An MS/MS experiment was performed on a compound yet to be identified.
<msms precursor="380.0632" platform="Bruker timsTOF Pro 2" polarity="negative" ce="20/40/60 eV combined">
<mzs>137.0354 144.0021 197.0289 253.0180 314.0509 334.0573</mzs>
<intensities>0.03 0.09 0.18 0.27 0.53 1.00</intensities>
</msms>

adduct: [M+HCOO]-
formula: C13H13ClF3N3O2
rdbe: 7
smiles: O=C(NCC(F)F)NC1CCN(c2ccc(Cl)c(F)c2)C1=O
